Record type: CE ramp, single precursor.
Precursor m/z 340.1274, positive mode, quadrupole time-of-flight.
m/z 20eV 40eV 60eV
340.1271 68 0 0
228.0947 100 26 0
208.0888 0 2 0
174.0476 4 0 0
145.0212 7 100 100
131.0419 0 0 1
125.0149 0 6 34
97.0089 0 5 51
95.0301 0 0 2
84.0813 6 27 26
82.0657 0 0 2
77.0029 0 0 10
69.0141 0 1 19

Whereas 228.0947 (C10H12F2N3O+) is the most intense fragment under gentle conditions, 145.0212 (C5H3F2N2O+) prevails under harsh ones.
Adduct: [M+H]+
Fragments: 228.0947 C10H12F2N3O+, 145.0212 C5H3F2N2O+, 125.0149 C5H2FN2O+, 84.0813 C5H10N+
Formula: C16H16F3N3O2
Smiles: O=C(c1cc(C(F)F)[nH]n1)N1CCCC1COc1ccc(F)cc1
